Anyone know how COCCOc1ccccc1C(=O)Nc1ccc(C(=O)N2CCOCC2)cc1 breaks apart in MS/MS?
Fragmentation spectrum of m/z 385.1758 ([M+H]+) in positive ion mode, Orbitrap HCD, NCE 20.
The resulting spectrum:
Peak m/z: 61.0283 119.0490 147.0440 179.0703 197.0809 230.1542 298.1077 385.1757
Height: 326 334 37 1000 389 104 86 274
assignment: [C2H5O2+] [C8H7O+] [C9H7O2+] [C10H11O3+] - - [C17H16NO4+] [C21H25N2O5+]
